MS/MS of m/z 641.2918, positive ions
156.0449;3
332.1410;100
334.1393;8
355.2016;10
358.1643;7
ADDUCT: [2M+Na]+
FORMULA: C15H23N3O2S
SMILES: Cc1ccc(CNC(=O)NCC(=O)NC2CCCCC2)s1
NAME: N-cyclohexyl-2-({[(5-methylthiophen-2-yl)methyl]carbamoyl}amino)acetamide
INSTRUMENT: Bruker timsTOF Pro 2
COLLISION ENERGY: stepped 20/40/60 eV
CCS: 257.0
